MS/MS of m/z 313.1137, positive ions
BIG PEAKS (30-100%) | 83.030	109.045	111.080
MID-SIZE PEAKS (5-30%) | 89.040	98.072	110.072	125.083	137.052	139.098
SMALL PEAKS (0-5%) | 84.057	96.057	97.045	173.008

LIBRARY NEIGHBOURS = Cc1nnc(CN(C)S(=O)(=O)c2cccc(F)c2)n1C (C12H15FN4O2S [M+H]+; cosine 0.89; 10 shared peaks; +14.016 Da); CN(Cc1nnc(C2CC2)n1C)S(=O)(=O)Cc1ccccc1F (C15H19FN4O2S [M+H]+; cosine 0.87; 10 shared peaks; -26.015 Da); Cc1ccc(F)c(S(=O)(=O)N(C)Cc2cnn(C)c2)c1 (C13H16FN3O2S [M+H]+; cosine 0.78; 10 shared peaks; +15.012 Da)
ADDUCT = [M+H]+
NEUTRAL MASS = 312.1056
CANDIDATE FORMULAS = C13H23ClFO3P (+2.2 ppm), C13H17FN4O2S (+2.6 ppm), C17H22Cl2O (+5.3 ppm); 51 CHNOPSFCl formulas within 10 ppm
FORMULA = C13H17FN4O2S
FRAGMENTS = 139.098 C6H11N4+; 109.045 C7H6F+; 98.072 C4H8N3+; 84.057 C3H6N3+
GROUPS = sulfonamide; benzene ring; aryl fluoride
SMILES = Cc1ccc(F)c(S(=O)(=O)N(C)Cc2nnc(C)n2C)c1
INSTRUMENT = Bruker timsTOF Pro 2
COLLISION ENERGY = 60 eV
CCS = 168.0
